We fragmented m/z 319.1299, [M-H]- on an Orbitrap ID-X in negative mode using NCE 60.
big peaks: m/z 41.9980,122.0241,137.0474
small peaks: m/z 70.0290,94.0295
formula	C16H20N2O5
fragments	122.0241 C6H4NO2-, 41.9980 CNO-
smiles	COc1cccc(NC(=O)NCC(C)(O)c2ccco2)c1OC
